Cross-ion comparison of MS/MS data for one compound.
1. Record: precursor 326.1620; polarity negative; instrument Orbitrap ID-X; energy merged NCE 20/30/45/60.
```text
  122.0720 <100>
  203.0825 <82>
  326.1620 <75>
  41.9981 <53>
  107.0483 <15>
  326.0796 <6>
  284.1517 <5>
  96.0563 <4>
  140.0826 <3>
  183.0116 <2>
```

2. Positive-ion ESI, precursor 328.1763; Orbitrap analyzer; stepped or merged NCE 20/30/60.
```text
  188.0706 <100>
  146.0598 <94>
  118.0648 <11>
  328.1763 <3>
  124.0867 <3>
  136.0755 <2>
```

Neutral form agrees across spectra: 327.1693 from 326.1620 as [M-H]-; 327.1690 from 328.1763 as [M+H]+.
- So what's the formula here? C17H21N5O2
- Product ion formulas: from the [M-H]- precursor, 284.1517 C15H18N5O-, 203.0825 C11H11N2O2-, 122.0720 C6H8N3-, 107.0483 C5H5N3-, 41.9981 CNO-
- Please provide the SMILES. CCc1nc(C(C)NC(=O)c2ccc3c(c2)CCN3C(C)=O)n[nH]1
